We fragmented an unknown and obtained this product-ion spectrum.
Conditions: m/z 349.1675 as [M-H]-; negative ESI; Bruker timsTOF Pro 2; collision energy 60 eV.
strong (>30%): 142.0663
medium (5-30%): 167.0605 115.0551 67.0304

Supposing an [M-H]- ion, M works out to 349.1675 + 1.0073 = 350.1748 Da.
formula_candidates=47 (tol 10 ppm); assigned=C20H22N4O2; error=+1.4 ppm; rdbe=12
Subformula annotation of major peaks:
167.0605 C11H7N2-, loss of C9H14N2O2
142.0663 C10H8N-, loss of C10H13N3O2
67.0304 C3H3N2-, loss of C17H18N2O2
For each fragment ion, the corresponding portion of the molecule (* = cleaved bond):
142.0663 *c1[nH]ccc1-c1ccccc1
67.0304 *n1ccnc1
Verdict: O=C(NC1CC(Cn2ccnc2)CC1O)c1[nH]ccc1-c1ccccc1 (formula C20H22N4O2).
